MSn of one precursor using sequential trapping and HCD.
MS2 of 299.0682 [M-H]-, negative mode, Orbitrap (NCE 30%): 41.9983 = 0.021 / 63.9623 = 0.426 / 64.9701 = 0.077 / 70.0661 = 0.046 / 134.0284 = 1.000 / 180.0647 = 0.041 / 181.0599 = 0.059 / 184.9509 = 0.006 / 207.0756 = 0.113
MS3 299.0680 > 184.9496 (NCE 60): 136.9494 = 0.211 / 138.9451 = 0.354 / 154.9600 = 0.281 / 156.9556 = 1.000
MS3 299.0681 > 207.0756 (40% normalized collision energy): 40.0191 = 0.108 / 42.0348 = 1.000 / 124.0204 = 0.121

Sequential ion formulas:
C10H14F3N2O3S- -(C2H4O2S)-> C8H10F3N2O-
Question: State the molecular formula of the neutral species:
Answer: C10H15F3N2O3S
Question: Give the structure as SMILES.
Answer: C1CC1(CNC(=O)N1CCS(=O)(=O)CC1)C(F)(F)F
